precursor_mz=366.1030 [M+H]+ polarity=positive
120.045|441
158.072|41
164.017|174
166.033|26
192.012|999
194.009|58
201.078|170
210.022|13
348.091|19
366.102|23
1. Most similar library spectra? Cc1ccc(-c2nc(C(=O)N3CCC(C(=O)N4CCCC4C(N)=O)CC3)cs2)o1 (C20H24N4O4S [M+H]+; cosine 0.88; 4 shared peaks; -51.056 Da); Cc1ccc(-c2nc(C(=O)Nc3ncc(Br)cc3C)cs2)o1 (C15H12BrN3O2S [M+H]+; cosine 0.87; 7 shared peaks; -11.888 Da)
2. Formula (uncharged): C18H15N5O2S
3. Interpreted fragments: 201.078 C10H9N4O+, 192.012 C9H6NO2S+, 164.017 C8H6NOS+, 158.072 C9H8N3+, 120.045 C7H6NO+
4. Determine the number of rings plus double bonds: 14
5. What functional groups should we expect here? amide, benzene ring, furan, thiazole
6. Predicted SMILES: Cc1ccc(-c2nc(C(=O)Nc3cccc(-c4nncn4C)c3)cs2)o1
7. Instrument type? Bruker timsTOF Pro 2
8. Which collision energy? 40 eV
9. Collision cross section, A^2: 196.0
